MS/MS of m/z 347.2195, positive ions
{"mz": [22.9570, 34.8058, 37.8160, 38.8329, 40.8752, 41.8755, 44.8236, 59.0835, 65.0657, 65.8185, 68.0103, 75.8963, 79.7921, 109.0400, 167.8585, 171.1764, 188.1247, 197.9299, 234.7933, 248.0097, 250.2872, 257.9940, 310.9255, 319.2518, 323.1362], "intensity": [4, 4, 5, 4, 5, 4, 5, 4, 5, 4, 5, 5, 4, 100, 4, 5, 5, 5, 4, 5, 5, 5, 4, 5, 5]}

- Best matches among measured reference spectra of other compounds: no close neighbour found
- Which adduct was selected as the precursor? [M+H]+
- Anyone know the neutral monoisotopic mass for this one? 346.2117
- Provide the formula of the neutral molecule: C17H26N6O2
- Present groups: amide; piperidine; pyrazole
- SMILES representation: C1CN(C(=O)c2cnn(C(CC)CC)c2C)CCC1c1nc(=O)[nH][nH]1
- Which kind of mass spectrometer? Bruker timsTOF Pro 2
- Which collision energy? 40 eV
- CCS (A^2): 209.8
